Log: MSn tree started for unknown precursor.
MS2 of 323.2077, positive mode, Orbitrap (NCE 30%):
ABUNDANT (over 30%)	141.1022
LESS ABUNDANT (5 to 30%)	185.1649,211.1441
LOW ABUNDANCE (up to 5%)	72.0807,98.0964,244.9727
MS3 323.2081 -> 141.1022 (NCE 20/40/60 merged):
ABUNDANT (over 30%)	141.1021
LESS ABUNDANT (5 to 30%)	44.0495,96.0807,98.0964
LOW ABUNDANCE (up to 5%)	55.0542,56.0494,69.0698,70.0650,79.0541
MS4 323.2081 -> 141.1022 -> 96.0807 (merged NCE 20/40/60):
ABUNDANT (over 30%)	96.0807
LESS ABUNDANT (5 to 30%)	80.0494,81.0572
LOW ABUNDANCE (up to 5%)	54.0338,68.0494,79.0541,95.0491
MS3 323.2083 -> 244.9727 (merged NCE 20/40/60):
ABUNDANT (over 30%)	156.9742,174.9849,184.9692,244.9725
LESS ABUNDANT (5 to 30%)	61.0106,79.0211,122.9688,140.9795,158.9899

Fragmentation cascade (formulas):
C16H27N4O3+ -(C9H14N2O2)-> C7H13N2O+ -(CH3NO)-> C6H10N+
1. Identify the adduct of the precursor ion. [M+H]+
2. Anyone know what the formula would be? C16H26N4O3
3. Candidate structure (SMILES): Cc1noc(C)c1NC(=O)N1CCCC(CNC(=O)C(C)C)C1
